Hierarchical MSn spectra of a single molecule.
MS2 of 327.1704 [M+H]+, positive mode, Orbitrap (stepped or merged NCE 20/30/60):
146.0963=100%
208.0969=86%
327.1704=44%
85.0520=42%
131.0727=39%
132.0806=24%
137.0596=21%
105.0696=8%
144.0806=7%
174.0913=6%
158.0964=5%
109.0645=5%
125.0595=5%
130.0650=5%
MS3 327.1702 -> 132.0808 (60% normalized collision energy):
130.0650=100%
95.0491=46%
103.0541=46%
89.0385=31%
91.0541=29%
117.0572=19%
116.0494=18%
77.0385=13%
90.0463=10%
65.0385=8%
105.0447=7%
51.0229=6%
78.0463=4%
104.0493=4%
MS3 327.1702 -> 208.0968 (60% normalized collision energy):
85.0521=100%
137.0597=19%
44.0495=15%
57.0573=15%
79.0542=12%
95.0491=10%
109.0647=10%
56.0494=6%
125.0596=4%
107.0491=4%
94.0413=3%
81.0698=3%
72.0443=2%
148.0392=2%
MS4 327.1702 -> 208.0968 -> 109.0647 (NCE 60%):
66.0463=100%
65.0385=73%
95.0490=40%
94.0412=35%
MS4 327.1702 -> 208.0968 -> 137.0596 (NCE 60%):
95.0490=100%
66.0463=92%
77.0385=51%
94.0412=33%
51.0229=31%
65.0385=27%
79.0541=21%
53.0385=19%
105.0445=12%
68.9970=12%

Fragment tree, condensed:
C19H23N2O3+ -(C10H13NO3)-> C9H10N+
C19H23N2O3+ -(C8H9N)-> C11H14NO3+ -(C4H5NO2)-> C7H9O+
C19H23N2O3+ -(C8H9N)-> C11H14NO3+ -(C3H5NO)-> C8H9O2+
formula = C19H22N2O3
smiles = COc1cccc(OCC(=O)N2CCN(C)c3ccccc3C2)c1
